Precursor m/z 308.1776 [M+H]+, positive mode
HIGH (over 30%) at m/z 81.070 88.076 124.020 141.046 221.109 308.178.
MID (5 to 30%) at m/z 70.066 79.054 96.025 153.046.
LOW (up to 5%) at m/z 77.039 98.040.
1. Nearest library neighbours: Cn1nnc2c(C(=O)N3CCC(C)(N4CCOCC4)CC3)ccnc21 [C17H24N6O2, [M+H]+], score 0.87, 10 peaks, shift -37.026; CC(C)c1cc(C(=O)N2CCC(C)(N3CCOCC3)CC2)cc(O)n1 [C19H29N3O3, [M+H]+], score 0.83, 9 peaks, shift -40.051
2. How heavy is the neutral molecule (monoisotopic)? 307.1696
3. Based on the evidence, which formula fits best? C16H22FN3O2
4. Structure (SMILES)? O=C(NCC1(N2CCOCC2)CCCC1)c1ccncc1F
5. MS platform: Bruker timsTOF Pro 2
6. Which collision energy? 20/40/60 eV combined
7. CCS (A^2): 169.6
